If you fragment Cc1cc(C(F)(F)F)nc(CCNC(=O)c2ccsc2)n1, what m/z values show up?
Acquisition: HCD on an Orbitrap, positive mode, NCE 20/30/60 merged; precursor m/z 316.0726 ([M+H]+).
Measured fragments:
**tall (30-100%)** 110.9895, 189.0633
**medium (5-30%)** 119.0600, 128.0161, 187.0677, 316.0723
**short (0-5%)** 85.0102
